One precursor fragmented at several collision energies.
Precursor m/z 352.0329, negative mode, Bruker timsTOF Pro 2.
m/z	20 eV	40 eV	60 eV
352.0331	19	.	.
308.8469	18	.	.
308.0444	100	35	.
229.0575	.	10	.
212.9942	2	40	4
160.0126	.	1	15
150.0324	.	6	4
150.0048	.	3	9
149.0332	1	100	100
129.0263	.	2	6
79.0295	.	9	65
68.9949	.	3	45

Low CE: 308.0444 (C9H9F3N5O2S-) most intense. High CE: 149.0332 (C5H4F3N2-) most intense.
Question: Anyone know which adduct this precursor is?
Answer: [M-H]-
Question: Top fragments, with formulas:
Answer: 308.0444 C9H9F3N5O2S-; 149.0332 C5H4F3N2-; 79.0295 C4H3N2-; 68.9949 CF3-
Question: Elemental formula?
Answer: C10H10F3N5O4S
Question: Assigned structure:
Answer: Cn1nc(C(F)(F)F)cc1S(=O)(=O)Nc1cnn(C)c1C(=O)O
